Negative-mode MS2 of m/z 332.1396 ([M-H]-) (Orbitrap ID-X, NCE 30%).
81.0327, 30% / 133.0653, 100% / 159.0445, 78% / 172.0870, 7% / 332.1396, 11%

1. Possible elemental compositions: C15H20ClN7 (0.0 ppm), C13H16FN9O (+2.1 ppm), C20H19N3O2 (-2.6 ppm), C12H26ClF2N3OS (+4.7 ppm); 23 CHNOPSFCl formulas within 5 ppm
2. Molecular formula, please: C20H19N3O2
3. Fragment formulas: 159.0445 C10H7O2-, 133.0653 C9H9O-, 81.0327 C3H3N3-
4. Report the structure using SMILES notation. O=C(Nc1cnn(Cc2ccccc2)c1)C1CCOc2ccccc21
